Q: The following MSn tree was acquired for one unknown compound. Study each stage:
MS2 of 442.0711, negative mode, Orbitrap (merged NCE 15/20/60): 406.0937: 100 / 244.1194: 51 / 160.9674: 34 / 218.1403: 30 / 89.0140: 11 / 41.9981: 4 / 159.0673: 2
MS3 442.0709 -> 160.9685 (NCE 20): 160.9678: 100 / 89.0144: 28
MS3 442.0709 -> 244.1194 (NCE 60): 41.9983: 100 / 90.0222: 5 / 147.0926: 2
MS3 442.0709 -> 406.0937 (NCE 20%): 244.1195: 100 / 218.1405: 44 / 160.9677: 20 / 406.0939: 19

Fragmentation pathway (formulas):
C17H19Cl3N7O- -(C12H16ClN5O)-> C5H3Cl2N2-
C17H19Cl3N7O- -(C5H5Cl3N2)-> C12H14N5O-
C17H19Cl3N7O- -(ClH)-> C17H18Cl2N7O-
1. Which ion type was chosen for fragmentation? [M+Cl]-
2. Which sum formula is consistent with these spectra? C17H19Cl2N7O
3. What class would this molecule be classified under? Organoheterocyclic compounds / Pyrazolopyridines
4. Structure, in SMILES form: Cc1nn(C)c2nc(NNC(=O)Nc3cc(Cl)nc(Cl)c3)cc(C(C)C)c12
